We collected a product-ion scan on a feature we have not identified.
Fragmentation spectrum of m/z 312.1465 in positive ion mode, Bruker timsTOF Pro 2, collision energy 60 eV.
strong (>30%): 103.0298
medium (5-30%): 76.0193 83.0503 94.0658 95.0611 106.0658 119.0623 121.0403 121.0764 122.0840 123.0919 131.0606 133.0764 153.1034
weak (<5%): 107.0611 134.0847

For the [M+H]+ case the neutral comes to 312.1465 - 1.0073 = 311.1392 Da.
formula_candidates=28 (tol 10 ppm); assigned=C16H17N5O2; error=+3.2 ppm; rdbe=11
Observed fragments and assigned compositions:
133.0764 C8H9N2+, loss of C8H9N3O2
122.0840 C7H10N2+, loss of C9H8N3O2
121.0764 C7H9N2+, loss of C9H9N3O2
119.0623 C7H7N2+, loss of C9H11N3O2
106.0658 C7H8N+, loss of C9H10N4O2
103.0298 C6H3N2+, loss of C10H15N3O2
95.0611 C5H7N2+, loss of C11H11N3O2
Product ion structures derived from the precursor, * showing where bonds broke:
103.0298 *c1ccc(C#N)cn1
95.0611 *C(*)c1ccnn1C
The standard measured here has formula C16H17N5O2 and structure Cn1nccc1C1OCCC1CNC(=O)c1ccc(C#N)cn1.
Mirror-image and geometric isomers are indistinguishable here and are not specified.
